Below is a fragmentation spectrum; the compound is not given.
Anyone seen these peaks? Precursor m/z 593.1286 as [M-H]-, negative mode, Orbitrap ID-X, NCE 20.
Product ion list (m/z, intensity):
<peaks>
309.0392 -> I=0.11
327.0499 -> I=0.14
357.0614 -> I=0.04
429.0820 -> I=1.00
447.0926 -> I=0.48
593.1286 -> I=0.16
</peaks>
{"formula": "C30H26O13", "class": "Phenylpropanoids and polyketides > Flavonoids", "smiles": "O=C(C=Cc1ccc(O)cc1)OC1C(c2c(O)cc(O)c3c(=O)cc(-c4ccc(O)c(O)c4)oc23)OC(CO)C(O)C1O", "name": "Orientin-2''-O-p-trans-coumarate", "main_family": "Fabaceae"}
